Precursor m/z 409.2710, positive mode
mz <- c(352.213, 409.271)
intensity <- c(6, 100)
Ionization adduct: [M+H]+
Formula: C23H32N6O
Which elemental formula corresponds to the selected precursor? C23H33N6O+
Report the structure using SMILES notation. CC(NC(=O)C1CCN(c2cncnc2N2CCN(C)CC2)CC1)c1ccccc1
Identified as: 1-[4-(4-methylpiperazin-1-yl)pyrimidin-5-yl]-N-(1-phenylethyl)piperidine-4-carboxamide
Instrument: Orbitrap ID-X
CE: NCE 15%
